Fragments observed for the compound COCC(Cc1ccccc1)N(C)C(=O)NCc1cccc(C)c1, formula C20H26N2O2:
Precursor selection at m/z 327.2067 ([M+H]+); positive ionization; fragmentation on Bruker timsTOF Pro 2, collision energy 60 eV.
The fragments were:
ion 65.0390: 2 / ion 77.0387: 3 / ion 79.0542: 3 / ion 91.0545: 100 / ion 103.0548: 3 / ion 105.0701: 10 / ion 115.0547: 6 / ion 117.0702: 10 / ion 133.0884: 2
Ion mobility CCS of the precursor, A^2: 179.6
